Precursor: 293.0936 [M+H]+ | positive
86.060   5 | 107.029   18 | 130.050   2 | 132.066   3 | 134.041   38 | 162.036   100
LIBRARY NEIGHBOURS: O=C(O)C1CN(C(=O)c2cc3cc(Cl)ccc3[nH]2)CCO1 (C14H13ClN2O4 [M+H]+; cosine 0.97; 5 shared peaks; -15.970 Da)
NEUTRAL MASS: 292.0859
CANDIDATE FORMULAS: C14H13FN2O4 (+1.3 ppm), C11H18Cl2N4O (+1.9 ppm), C11H14F2N2O5 (-2.6 ppm), C11H17ClF4O2 (+3.4 ppm), C9H13F5N2O3 (+5.8 ppm); 49 CHNOPSFCl formulas within 10 ppm
FORMULA: C14H13FN2O4
PRECURSOR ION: C14H14FN2O4+
SMILES: O=C(O)C1CN(C(=O)c2cc3c(F)cccc3[nH]2)CCO1
INSTRUMENT: Bruker timsTOF Pro 2
COLLISION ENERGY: 40 eV
CCS: 163.0
